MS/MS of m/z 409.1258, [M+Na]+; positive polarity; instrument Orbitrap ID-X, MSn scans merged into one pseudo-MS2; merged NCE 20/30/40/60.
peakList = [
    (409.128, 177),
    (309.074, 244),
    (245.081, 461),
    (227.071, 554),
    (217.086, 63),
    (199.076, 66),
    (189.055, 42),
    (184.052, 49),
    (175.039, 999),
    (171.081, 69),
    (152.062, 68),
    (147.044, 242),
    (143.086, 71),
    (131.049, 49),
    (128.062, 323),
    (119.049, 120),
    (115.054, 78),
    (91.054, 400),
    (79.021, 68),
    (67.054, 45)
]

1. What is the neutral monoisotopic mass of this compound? 386.1366
2. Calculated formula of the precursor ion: C21H22NaO7+
3. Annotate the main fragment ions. 309.074 C16H14NaO5+; 245.081 C14H13O4+; 227.071 C14H11O3+; 175.039 C10H7O3+; 147.044 C9H7O2+; 119.049 C8H7O+; 115.054 C9H7+; 91.054 C7H7+
4. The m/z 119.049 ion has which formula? C8H7O+
5. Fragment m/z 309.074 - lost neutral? C5H8O2
6. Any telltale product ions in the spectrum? 91.054 = benzyl/tropylium
7. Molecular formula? C21H22O7
8. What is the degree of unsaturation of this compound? 11
9. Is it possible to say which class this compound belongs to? Pyranocoumarins
10. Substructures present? ester; benzene ring
11. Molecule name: Pteryxin
12. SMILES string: CC=C(C)C(=O)OC1c2c(ccc3ccc(=O)oc23)OC(C)(C)C1OC(C)=O
13. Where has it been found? Peucedanum japonicum, Seseli gummiferum, Seseli cuneifolium, Angelica keiskei and 1 more
